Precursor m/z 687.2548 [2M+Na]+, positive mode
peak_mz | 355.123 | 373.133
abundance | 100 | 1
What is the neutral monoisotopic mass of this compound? 332.1336. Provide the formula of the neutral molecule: C18H18F2N2O2. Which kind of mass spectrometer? Bruker timsTOF Pro 2. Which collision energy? 20 eV. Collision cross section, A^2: 247.2.
